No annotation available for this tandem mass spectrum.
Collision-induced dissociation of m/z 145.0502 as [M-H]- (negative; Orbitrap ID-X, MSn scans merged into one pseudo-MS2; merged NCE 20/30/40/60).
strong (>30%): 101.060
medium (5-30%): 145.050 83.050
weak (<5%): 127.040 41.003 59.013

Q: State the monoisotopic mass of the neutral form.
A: 146.0579
Q: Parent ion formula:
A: C6H9O4-
Q: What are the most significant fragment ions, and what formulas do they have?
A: 127.040 C6H7O3-, 101.060 C5H9O2-, 83.050 C5H7O-, 41.003 C2HO-
Q: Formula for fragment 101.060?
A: C5H9O2-
Q: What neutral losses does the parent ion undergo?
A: H2O (water) to 127.040; CO2 (carbon dioxide) to 101.060
Q: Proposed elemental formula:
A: C6H10O4
Q: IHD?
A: 2
Q: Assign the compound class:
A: Lipids and lipid-like molecules > Fatty Acyls > Fatty acids and conjugates
Q: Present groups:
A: carboxylic acid
Q: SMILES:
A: CC(CC(=O)O)CC(=O)O
Q: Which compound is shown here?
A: 3-METHYLGLUTARIC ACID
